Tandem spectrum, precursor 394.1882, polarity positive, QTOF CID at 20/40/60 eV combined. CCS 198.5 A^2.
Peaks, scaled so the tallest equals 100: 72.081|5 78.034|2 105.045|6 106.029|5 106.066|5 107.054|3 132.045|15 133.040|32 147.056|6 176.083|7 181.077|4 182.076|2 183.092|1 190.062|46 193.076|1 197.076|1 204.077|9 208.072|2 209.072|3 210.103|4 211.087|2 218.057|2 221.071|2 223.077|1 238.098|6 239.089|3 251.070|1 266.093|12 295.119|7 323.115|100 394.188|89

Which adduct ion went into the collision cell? [M+H]+. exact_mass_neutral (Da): 393.1801. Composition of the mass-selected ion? C21H24N5O3+. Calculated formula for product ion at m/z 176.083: C9H10N3O+. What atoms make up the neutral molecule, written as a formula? C21H23N5O3. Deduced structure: Cn1c(=O)c2ccc(C(=O)Nc3ccccc3CN3CCCC3)nc2n(C)c1=O.
